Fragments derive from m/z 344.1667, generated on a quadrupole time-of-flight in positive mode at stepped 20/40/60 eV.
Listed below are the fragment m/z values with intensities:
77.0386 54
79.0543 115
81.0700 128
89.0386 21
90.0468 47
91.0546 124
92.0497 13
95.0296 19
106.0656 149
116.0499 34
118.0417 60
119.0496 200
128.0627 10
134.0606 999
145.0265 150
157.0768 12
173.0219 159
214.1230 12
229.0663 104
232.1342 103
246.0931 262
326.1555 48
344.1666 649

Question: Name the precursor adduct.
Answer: [M+H]+
Question: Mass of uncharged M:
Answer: 343.1584
Question: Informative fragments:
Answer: 91.0546 = benzyl/tropylium, 77.0386 = phenyl
Question: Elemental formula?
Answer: C20H22FNO3
Question: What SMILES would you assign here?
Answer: O=C(NC1CCC(O)CC1)c1cccc(COc2cccc(F)c2)c1
